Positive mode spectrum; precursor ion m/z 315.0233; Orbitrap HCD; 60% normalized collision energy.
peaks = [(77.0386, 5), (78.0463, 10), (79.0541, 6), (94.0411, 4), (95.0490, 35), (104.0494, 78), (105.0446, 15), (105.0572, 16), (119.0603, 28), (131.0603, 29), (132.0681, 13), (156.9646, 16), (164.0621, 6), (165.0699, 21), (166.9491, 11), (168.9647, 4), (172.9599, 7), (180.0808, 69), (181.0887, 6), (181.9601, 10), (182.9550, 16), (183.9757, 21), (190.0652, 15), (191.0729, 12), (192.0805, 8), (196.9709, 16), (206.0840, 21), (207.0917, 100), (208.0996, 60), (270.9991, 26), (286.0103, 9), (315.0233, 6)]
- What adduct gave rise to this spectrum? [M+H]+
- Which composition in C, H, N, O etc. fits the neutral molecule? C14H11BrN4
- Tentative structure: Nc1c(-c2ccc(Br)cc2)nnn1-c1ccccc1
